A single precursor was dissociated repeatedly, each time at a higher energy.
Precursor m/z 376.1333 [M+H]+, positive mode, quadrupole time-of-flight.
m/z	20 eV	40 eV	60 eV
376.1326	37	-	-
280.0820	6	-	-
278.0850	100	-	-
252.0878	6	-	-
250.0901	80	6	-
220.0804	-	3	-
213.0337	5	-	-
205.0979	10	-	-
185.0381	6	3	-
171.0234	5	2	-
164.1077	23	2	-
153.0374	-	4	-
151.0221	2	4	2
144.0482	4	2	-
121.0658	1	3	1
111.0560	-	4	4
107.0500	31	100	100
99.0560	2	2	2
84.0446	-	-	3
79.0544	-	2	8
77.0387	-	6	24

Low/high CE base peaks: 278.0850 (C14H16NO3S+) / 107.0500 (C7H7O+).
{"fragments": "278.0850 C14H16NO3S+, 250.0901 C13H16NO2S+, 164.1077 C10H14NO+, 107.0500 C7H7O+, 77.0387 C6H5+", "formula": "C18H21N3O4S", "smiles": "N(C(=O)CSCC(=O)N(Cc1cccc(O)c1)C1CC1)c1cc(C)on1"}
